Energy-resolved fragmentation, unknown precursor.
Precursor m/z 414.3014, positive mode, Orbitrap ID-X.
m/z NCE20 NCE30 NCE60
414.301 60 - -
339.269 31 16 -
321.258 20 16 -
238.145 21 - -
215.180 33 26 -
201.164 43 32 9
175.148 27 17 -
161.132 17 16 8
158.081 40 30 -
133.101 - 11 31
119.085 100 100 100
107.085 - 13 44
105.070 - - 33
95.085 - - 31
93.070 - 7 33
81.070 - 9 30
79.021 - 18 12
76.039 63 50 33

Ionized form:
[M+H-2H2O]+
Assigned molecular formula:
C26H43NO5
Chemical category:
Lipids and lipid-like molecules > Steroids and steroid derivatives > Bile acids, alcohols and derivatives
Structure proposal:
CC(CCC(=O)NCC(=O)O)C1CCC2C3C(O)CC4CC(O)CCC4(C)C3CCC12C
Taxonomic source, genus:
Homo
